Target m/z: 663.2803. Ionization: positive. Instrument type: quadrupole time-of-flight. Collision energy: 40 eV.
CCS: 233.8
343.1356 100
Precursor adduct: [2M+Na]+. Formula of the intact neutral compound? C13H19F3N4O2.
